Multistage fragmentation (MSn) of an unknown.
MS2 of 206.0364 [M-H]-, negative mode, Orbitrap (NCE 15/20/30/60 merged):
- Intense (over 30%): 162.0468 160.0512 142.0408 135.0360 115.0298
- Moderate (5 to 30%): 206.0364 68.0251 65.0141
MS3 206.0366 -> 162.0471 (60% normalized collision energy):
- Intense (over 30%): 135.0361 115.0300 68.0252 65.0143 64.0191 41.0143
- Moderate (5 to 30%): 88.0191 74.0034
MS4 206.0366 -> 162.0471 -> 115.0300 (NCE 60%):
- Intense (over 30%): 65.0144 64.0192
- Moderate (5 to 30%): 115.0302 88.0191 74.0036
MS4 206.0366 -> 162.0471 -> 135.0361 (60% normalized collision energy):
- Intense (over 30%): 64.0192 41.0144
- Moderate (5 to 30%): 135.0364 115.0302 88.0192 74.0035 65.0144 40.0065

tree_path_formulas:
C9H5FN3O2- -(CO2)-> C8H5FN3- -(CH2FN)-> C7H3N2-
C9H5FN3O2- -(CO2)-> C8H5FN3- -(CHN)-> C7H4FN2-
Based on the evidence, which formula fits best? C9H6FN3O2. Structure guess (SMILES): O=C(O)c1ccc(-n2cncn2)c(F)c1.
